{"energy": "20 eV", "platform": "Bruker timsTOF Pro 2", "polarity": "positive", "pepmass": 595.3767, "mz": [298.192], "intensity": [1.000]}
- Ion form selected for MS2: [2M+H]+
- How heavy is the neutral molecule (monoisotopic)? 297.1841
- Based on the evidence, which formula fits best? C18H23N3O
- Product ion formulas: 298.192 C18H24N3O+
